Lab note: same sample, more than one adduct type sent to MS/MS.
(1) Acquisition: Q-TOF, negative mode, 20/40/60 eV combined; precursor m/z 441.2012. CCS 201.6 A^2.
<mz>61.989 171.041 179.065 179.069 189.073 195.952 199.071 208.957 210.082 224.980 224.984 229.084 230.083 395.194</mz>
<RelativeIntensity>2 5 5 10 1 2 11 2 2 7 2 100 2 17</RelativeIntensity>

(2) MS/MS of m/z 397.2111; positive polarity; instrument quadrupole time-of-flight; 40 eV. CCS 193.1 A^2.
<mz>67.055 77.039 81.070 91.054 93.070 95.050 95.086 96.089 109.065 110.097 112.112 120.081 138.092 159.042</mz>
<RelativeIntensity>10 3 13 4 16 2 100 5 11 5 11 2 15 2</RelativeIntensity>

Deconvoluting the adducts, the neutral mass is 396.2030 from 441.2012 as [M+HCOO]-; 396.2038 from 397.2111 as [M+H]+.
formula: C21H27F3N2O2
fragments: from the [M+H]+ precursor, 138.092 C8H12NO+, 112.112 C7H14N+, 95.086 C7H11+, 93.070 C7H9+, 81.070 C6H9+
smiles: c1ccc(C(F)(F)F)cc1C1(CNC(=O)N2CCC3(CCC3)C2)CCOCC1
name: N-({4-[3-(trifluoromethyl)phenyl]oxan-4-yl}methyl)-6-azaspiro[3.4]octane-6-carboxamide
